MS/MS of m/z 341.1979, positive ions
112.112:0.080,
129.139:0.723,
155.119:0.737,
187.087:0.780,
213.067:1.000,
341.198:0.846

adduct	[M+H]+
neutral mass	340.1899
formula	C19H24N4O2
fragments	213.067 C12H9N2O2+; 187.087 C11H11N2O+; 155.119 C8H15N2O+; 129.139 C7H17N2+; 112.112 C7H14N+
smiles	CN(C)C1CC(CNC(=O)Nc2cccc(Oc3ccccc3)n2)C1
instrument	Bruker timsTOF Pro 2
collision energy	20 eV
ccs	179.9
